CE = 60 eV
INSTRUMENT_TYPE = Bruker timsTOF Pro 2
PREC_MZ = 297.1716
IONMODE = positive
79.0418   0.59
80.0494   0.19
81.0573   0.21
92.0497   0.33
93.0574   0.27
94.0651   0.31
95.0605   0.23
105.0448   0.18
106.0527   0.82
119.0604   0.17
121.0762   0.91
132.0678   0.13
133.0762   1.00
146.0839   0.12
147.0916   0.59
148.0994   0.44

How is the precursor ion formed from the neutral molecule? [M+H]+. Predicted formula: C17H20N4O. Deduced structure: CN(C)c1ccnc(C(=O)N2CCN(C)c3ccccc32)c1.
